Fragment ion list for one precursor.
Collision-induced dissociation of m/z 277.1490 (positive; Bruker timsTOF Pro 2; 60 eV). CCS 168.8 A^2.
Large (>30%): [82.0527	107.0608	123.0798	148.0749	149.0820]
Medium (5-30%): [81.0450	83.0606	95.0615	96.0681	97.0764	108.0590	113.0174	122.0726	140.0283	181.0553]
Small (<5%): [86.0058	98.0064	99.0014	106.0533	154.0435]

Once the [M+H]+ adduct is accounted for, M = 277.1490 - 1.0073 = 276.1417 Da.
14 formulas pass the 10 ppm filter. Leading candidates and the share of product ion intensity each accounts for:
C11H21FN4OS -1.0 ppm, 64%
C14H20N4S +3.1 ppm, 98%
C12H22FN2O2P +5.2 ppm, 61%
C10H20N4O5 -6.0 ppm, 41%
C11H18F2N4O2 +7.0 ppm, 56%
C14H20N4S was retained as the molecular formula: +3.1 ppm, RDBE 7, best fragment agreement.
Going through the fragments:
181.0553 C7H9N4S+, loss of C7H12
148.0749 C7H8N4+, loss of C7H13S
Substructure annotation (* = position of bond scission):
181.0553 *Sc1nnc2cc(C)nc(C)n12
148.0749 *c1nnc2cc(C)nc(C)n12
The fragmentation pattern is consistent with Cc1cc2nnc(SC3CCCC3(C)C)n2c(C)n1, formula C14H20N4S.
